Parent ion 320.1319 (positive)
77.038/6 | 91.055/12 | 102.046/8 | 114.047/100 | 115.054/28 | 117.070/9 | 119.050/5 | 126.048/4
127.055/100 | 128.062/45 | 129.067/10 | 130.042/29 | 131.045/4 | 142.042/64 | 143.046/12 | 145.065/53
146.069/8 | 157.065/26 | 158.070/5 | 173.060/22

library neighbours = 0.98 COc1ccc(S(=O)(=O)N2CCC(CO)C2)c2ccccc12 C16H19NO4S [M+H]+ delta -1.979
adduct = [M+H]+
candidate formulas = C17H21NO3S (+1.3 ppm), C12H24F3NOS2 (-1.6 ppm), C8H22ClN5O6 (-3.9 ppm), C12H22ClN5OS (+4.0 ppm); 40 CHNOPSFCl formulas within 10 ppm
formula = C17H21NO3S
fragments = 142.042 C10H6O+; 127.055 C10H7+; 114.047 C9H6+
smiles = COc1ccc(S(=O)(=O)NC2CCCCC2)c2ccccc12
instrument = Bruker timsTOF Pro 2
collision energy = 60 eV
ccs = 171.6
